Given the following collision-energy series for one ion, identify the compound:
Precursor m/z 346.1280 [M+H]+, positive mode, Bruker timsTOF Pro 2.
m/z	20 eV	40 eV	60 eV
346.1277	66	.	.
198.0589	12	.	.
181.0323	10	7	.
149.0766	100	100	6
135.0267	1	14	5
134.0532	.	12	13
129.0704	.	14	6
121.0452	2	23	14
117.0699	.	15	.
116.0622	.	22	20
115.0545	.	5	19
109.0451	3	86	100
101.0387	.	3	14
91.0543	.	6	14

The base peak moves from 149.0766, C10H10F+, at the lowest energy to 109.0451, C7H6F+, at the highest.
Q: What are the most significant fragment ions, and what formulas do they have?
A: 198.0589 C9H12NO2S+, 181.0323 C9H9O2S+, 149.0766 C10H10F+, 135.0267 C8H7S+, 134.0532 C9H7F+, 129.0704 C10H9+, 121.0452 C8H6F+, 117.0699 C9H9+
Q: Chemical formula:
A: C19H20FNO2S
Q: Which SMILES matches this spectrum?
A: O=S1(=O)CCC(NCC2(c3ccccc3F)CC2)c2ccccc21
